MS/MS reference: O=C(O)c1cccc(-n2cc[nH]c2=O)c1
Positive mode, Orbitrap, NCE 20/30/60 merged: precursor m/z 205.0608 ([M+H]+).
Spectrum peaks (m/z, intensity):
{65.0383, 3} {89.0383, 15}[C7H5+] {91.0539, 3} {95.0488, 6}[C6H7O+] {104.0492, 20} {116.0492, 31} {117.0571, 7} {131.0601, 13}[C8H7N2+] {132.0441, 4} {134.0600, 2} {159.0550, 13}[C9H7N2O+] {177.0656, 45}[C9H9N2O2+] {187.0501, 100}[C10H7N2O2+] {205.0607, 39}[C10H9N2O3+]
